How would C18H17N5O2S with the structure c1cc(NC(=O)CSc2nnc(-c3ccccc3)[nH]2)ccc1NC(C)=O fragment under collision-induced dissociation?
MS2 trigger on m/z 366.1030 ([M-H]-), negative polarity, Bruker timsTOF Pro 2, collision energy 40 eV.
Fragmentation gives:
176.0289[100] <C8H6N3S->,188.0291[63] <C9H6N3S->,292.1213[52],175.0214[51],216.0240[49] <C10H6N3OS->,147.0152[35] <C8H5NS->,149.0722[13] <C8H9N2O->,190.0452[12] <C9H8N3S->,144.0569[11] <C8H6N3->,187.0514[8],134.0613[7] <C8H8NO->,160.0229[5],84.9871[4] <C2HN2S->,172.0269[3],112.9820[3],249.1045[2]
Collision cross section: 194.3
